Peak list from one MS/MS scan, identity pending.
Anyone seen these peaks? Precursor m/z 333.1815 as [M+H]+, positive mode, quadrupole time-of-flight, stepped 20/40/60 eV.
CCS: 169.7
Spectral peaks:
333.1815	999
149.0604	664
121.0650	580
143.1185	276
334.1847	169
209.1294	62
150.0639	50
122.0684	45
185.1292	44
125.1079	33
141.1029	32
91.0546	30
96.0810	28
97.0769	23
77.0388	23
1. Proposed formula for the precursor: C18H25N2O4+
2. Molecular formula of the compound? C18H24N2O4
3. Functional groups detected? amide; alcohol; methoxy; tertiary amine; benzene ring; piperazine; pyrrolidine
4. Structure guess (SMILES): COc1ccc2c(c1)OCC2CC(=O)N1CCN2CC(O)CC2C1
